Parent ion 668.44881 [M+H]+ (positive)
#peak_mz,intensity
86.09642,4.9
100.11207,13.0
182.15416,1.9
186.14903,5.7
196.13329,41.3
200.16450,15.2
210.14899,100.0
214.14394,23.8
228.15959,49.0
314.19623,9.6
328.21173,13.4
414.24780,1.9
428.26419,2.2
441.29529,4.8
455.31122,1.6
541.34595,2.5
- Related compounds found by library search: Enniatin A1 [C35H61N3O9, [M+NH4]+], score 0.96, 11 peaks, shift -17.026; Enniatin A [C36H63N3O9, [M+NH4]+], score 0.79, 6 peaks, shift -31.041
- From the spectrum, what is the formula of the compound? C35H61N3O9
- Molecular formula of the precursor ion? C35H62N3O9+
- Major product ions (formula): 86.09642 C5H12N+
- Diagnostic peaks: 86.09642 = leucine/isoleucine immonium
- From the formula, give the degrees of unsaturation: 7
- Functional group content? lactone, lactam
- Compound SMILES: CCC(C)C1C(=O)OC(C(C)C)C(=O)N(C)C(C(C)C)C(=O)OC(C(C)C)C(=O)N(C)C(C(C)C)C(=O)OC(CC(C)C)C(=O)N1C
- Instrument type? Orbitrap ID-X
- CE: 30% (normalized)
